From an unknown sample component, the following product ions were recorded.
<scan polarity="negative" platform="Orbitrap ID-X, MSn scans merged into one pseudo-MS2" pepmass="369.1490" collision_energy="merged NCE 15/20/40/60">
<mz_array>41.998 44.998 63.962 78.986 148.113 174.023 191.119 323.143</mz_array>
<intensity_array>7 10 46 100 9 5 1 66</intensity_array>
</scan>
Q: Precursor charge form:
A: [M+HCOO]-
Q: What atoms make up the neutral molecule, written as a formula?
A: C16H24N2O3S
Q: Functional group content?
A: sulfone; urea; benzene ring; pyrrolidine
Q: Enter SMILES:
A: CC(C)(C)c1ccc(NC(=O)N2CCC(S(C)(=O)=O)C2)cc1
